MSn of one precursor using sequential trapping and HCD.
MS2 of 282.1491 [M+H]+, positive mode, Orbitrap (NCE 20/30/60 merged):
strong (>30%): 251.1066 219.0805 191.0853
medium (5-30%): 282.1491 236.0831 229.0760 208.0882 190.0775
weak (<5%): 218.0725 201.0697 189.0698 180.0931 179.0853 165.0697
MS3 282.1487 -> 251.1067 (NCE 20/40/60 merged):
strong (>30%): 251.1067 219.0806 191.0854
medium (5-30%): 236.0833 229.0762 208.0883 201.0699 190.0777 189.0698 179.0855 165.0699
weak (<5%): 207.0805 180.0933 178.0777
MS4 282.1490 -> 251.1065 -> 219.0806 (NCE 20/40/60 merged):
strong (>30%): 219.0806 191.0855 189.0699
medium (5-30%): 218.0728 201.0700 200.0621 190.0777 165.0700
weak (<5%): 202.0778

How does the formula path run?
C18H20NO2+ -(CH5N)-> C17H15O2+ -(CH4O)-> C16H11O+
Top-ranked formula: C18H19NO2
What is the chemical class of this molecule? Alkaloids and derivatives / Aporphines
Compound: (-)-Lirinidine
Assigned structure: COc1cc2c3c(c1O)-c1ccccc1CC3N(C)CC2
